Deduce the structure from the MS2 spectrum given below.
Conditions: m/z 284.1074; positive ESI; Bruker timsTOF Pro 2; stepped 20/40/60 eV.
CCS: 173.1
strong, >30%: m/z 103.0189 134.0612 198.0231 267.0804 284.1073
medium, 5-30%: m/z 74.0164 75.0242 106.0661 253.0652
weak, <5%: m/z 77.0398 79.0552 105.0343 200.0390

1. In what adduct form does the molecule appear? [M+H]+
2. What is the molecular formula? C12H17N3O3S
3. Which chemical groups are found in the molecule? amide; primary amine; sulfonamide; benzene ring; pyrrolidine
4. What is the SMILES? CNC(=O)c1ccc(S(=O)(=O)N2CCC(N)C2)cc1
